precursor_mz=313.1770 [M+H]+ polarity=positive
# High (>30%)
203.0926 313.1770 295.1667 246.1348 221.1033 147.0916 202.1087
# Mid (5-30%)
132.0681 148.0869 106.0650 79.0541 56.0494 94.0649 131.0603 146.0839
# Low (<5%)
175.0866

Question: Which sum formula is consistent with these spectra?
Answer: C16H20N6O
Question: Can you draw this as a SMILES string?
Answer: Cc1nn(C)c(C)c1-c1cc(C(=O)NCCn2cccc2)[nH]n1
Question: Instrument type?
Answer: Orbitrap ID-X
Question: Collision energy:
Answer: NCE 20/30/60 merged
